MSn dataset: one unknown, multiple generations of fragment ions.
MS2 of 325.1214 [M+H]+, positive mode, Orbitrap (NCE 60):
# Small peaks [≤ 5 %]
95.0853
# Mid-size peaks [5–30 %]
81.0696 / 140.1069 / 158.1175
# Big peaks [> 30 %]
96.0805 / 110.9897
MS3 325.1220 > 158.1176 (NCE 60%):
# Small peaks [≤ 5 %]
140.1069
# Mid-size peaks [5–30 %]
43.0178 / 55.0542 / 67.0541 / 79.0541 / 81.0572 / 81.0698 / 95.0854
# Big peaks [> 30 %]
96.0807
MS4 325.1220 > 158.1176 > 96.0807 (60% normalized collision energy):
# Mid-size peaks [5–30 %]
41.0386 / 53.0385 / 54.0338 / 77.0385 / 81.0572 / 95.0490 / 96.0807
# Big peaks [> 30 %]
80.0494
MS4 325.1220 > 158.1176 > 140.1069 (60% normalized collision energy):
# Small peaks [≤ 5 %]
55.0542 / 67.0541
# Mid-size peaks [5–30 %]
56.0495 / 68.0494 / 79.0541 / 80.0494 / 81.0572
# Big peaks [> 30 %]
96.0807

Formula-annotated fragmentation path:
C15H21N2O4S+ -(C7H5NO2S)-> C8H16NO2+ -(C2H6O2)-> C6H10N+
C15H21N2O4S+ -(C7H5NO2S)-> C8H16NO2+ -(H2O)-> C8H14NO+
1. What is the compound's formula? C15H20N2O4S
2. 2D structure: O=C(O)CCC1CCCN(C(=O)CNC(=O)c2cccs2)C1
